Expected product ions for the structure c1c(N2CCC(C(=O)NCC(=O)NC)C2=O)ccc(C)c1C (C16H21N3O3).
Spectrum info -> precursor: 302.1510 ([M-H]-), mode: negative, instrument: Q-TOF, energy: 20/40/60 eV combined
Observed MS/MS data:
113.036=100 = C4H5N2O2- | 144.082=3 = C10H10N- | 160.113=45 = C11H14N- | 188.108=75 = C12H14NO- | 302.152=7 = C16H20N3O3-
CCS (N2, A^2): 193.1
